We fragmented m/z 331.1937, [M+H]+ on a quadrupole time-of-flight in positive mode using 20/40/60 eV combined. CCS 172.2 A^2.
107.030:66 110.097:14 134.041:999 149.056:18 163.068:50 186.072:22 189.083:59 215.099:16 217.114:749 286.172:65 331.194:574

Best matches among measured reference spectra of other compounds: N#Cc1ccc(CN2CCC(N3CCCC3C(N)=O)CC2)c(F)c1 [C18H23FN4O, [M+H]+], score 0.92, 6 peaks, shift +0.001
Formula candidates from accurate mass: C15H24F2N4O2 (-0.9 ppm), C18H23FN4O (+2.5 ppm), C14H29ClF2N2O2 (-6.5 ppm), C13H26N6O2S (+8.0 ppm); 29 CHNOPSFCl formulas within 10 ppm
Formula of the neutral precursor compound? C18H23FN4O
What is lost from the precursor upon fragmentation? CH3NO (formamide (or NH3 + CO)) to 286.172
Functional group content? amide, tertiary amine, nitrile, benzene ring, piperidine, pyrrolidine, aryl fluoride
Deduced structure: c1(C#N)cc(F)ccc1CN1CCC(N2CCCC2C(N)=O)CC1
